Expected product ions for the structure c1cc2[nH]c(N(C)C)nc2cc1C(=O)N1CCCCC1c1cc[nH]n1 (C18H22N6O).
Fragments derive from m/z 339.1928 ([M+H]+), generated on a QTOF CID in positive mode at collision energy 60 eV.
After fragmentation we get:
90.0346	3 <C6H4N+>
92.0499	2 <C6H6N+>
104.0501	7 <C7H6N+>
117.0452	7 <C7H5N2+>
118.0532	6 <C7H6N2+>
119.0605	6 <C7H7N2+>
131.0613	100 <C8H7N2+>
133.0764	20 <C8H9N2+>
145.0643	68
160.0879	92 <C9H10N3+>
174.0670	2 <C9H8N3O+>
188.0827	20 <C10H10N3O+>
CCS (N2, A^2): 191.1
